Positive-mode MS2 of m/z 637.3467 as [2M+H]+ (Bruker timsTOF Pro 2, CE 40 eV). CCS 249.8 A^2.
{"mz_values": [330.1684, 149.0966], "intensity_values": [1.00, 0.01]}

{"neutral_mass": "318.1692", "formula": "C16H22N4O3", "groups": "urea; benzene ring", "smiles": "Cc1noc(CCNC(=O)NCc2ccccc2OC(C)C)n1"}
